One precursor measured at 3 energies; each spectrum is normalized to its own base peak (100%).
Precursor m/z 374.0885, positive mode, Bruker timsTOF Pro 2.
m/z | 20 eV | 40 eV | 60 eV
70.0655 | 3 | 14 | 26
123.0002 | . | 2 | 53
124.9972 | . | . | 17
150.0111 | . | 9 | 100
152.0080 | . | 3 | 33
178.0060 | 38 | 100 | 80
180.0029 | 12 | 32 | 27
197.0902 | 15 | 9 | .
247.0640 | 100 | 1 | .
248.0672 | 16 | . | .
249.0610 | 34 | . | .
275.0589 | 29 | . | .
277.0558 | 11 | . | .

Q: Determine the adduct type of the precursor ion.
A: [M+H]+
Q: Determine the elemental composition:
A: C16H15ClF3N3O2
Q: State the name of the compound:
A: 1-(3-chloro-1H-indole-2-carbonyl)-N-(2,2,2-trifluoroethyl)pyrrolidine-2-carboxamide
Q: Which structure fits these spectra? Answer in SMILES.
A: O=C(NCC(F)(F)F)C1CCCN1C(=O)c1[nH]c2ccccc2c1Cl
